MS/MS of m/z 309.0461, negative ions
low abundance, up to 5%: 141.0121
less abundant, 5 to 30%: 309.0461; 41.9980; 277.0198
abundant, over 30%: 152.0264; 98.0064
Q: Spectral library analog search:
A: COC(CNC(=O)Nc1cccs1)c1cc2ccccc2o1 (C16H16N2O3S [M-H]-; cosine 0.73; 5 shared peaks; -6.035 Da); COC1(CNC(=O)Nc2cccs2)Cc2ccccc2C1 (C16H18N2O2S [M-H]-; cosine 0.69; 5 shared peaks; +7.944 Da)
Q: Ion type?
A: [M-H]-
Q: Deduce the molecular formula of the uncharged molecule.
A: C14H15ClN2O2S
Q: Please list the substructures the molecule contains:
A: methoxy; urea; benzene ring; thiophene; aryl chloride
Q: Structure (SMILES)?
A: COC(CNC(=O)Nc1cccs1)c1ccccc1Cl
Q: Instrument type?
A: Orbitrap ID-X
Q: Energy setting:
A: NCE 20%
